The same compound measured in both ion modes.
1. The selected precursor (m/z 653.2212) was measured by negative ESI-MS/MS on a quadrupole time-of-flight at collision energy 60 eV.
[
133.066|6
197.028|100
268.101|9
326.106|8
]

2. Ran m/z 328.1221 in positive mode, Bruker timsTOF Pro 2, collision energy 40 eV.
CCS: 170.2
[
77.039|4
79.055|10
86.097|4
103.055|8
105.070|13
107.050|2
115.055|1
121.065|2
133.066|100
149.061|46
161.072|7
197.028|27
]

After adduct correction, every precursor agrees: 327.1142 from 653.2212 as [2M-H]-, 327.1148 from 328.1221 as [M+H]+.
Formula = C15H21NO5S
Fragments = from the [2M-H]- precursor, 326.106 C15H20NO5S-, 268.101 C13H18NO3S-, 197.028 C9H9O3S-, 133.066 C9H9O-
Smiles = c12ccc(S(=O)(=O)N(CC(=O)O)C(C)CC)cc1CC(C)O2
Name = 2-[N-(butan-2-yl)-2-methyl-2,3-dihydro-1-benzofuran-5-sulfonamido]acetic acid
